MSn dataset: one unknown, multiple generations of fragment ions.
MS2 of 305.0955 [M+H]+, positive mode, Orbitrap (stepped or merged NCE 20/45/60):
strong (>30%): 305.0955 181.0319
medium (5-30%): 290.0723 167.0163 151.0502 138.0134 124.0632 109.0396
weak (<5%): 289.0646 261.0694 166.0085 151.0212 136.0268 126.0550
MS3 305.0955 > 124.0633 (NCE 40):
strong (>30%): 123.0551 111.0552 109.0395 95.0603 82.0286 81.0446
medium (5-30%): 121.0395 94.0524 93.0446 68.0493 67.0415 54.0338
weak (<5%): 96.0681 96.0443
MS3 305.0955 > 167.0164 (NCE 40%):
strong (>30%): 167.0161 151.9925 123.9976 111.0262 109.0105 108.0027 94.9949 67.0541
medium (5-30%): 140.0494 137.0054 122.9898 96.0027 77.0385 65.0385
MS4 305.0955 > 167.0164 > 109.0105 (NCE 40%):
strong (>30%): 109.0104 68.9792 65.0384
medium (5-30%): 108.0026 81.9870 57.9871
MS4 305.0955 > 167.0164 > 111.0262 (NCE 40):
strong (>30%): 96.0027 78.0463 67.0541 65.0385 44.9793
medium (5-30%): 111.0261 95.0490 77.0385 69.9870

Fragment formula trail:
C15H17N2O3S+ -(C9H9O2S)-> C6H8N2O+
C15H17N2O3S+ -(C7H10N2O)-> C8H7O2S+ -(C2H2O2)-> C6H5S+
C15H17N2O3S+ -(C7H10N2O)-> C8H7O2S+ -(C2O2)-> C6H7S+
1. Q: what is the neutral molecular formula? C15H16N2O3S
2. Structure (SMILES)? COc1ccc(NC(=O)c2ccc(SC)cc2OC)cn1
